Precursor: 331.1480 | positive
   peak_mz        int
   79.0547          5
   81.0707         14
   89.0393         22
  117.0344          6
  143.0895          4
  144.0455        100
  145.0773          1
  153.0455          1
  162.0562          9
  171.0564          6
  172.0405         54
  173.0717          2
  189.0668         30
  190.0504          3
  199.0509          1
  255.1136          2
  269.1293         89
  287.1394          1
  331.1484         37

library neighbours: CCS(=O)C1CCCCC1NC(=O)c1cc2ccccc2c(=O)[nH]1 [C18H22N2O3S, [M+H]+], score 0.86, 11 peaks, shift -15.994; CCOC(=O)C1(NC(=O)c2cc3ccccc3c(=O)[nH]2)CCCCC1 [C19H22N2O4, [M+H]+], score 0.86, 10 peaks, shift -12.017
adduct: [M+H]+
neutral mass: 330.1402
candidate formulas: C18H22N2O2S (+1.6 ppm), C19H23O3P (+6.8 ppm), C12H27ClN2O4S (+8.2 ppm), C16H21F3N2S (+9.0 ppm); 57 CHNOPSFCl formulas within 10 ppm
formula: C18H22N2O2S
fragments: 269.1293 C16H17N2O2+, 189.0668 C10H9N2O2+, 172.0405 C10H6NO2+, 144.0455 C9H6NO+, 81.0707 C6H9+
smiles: CCSC1CCCC(NC(=O)c2cc3ccccc3c(=O)[nH]2)C1
instrument: Bruker timsTOF Pro 2
collision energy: 20/40/60 eV combined
ccs: 185.4
